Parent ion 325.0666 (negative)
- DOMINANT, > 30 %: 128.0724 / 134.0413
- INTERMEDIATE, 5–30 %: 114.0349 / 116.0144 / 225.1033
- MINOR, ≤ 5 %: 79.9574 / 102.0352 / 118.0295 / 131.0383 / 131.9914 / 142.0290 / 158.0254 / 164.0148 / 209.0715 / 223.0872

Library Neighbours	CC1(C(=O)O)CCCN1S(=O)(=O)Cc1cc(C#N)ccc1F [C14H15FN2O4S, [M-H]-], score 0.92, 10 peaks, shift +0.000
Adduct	[M-H]-
Neutral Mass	326.0737
Candidate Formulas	C14H15FN2O4S (+0.7 ppm), C9H18F4N2O2S2 (-2.2 ppm), C15H11FN6S (-3.4 ppm), C17H17ClF2S (+9.6 ppm); 85 CHNOPSFCl formulas within 10 ppm
Formula	C14H15FN2O4S
Fragments	134.0413 C8H5FN-; 128.0724 C6H10NO2-; 114.0349 C8H4N-
Smiles	C(c1cc(C#N)ccc1F)S(=O)(=O)N1C(C)CCC1C(=O)O
Instrument	Bruker timsTOF Pro 2
Collision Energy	40 eV
Ccs	167.1
